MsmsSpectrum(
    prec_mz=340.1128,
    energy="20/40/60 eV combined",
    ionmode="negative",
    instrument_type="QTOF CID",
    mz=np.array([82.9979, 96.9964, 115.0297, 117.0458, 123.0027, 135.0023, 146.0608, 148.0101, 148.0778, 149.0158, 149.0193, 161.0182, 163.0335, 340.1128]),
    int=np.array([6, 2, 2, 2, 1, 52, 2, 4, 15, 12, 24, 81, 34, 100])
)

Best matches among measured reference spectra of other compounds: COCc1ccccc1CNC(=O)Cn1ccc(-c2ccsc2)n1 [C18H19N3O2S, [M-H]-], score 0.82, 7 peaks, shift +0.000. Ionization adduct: [M-H]-. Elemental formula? C18H19N3O2S. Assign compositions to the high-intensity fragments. 163.0335 C8H7N2S-; 161.0182 C8H5N2S-; 149.0193 C7H5N2S-; 148.0778 C9H10NO-; 148.0101 C7H4N2S-; 82.9979 C4H3S-. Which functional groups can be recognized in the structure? amide; methoxy; benzene ring; thiophene; pyrazole. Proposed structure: COCc1cccc(CNC(=O)Cn2ccc(-c3ccsc3)n2)c1.
